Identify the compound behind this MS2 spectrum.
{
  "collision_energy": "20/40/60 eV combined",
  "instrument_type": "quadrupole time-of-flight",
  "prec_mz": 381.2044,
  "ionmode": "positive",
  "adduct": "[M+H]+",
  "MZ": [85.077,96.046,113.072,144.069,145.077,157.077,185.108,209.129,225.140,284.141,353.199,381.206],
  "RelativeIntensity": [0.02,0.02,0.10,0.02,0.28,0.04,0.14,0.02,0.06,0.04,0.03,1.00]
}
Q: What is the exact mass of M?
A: 380.1961
Q: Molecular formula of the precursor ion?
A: C20H25N6O2+
Q: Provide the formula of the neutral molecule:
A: C20H24N6O2
Q: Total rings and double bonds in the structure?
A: 12
Q: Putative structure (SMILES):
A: Cn1nncc1CC(=O)NC1CC(Cn2ccnc2-c2ccccc2)CC1O
